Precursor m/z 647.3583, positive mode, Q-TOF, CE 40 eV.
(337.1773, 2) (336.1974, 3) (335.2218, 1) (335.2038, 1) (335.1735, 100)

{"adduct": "[2M+Na]+", "formula": "C19H24N2O2", "fragments": "335.1735 C19H24N2NaO2+"}
